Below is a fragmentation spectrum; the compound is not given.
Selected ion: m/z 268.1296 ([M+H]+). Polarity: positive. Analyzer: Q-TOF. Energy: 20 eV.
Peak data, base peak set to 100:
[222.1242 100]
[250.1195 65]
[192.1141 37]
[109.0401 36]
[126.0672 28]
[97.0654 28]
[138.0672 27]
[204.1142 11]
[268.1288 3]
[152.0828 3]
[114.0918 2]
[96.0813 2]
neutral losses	H2O (water) to 250.1195; CH2O2 (formic acid (or H2O + CO)) to 222.1242
formula	C12H17N3O4
smiles	Cc1cc(C(=O)NCC2(C(=O)O)CCOCC2)n[nH]1
